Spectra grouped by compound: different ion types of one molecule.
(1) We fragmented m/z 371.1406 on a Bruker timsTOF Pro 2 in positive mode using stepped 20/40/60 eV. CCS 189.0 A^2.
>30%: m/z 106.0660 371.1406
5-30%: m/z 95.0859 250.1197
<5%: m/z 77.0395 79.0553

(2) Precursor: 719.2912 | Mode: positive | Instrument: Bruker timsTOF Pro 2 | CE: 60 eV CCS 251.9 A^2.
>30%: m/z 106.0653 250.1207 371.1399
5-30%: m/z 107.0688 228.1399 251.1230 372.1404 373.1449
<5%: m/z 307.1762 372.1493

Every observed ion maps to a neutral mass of 348.1514 from 371.1406 as [M+Na]+; 348.1510 from 719.2912 as [2M+Na]+.
1. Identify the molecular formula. C18H24N2O3S
2. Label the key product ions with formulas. from the [2M+Na]+ precursor, 371.1399 C18H24N2NaO3S+; 250.1207 C15H17NNaO+; 106.0653 C7H8N+
3. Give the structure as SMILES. C=CCNS(=O)(=O)Cc1ccc(NC(=O)C2CC3CCC2C3)cc1
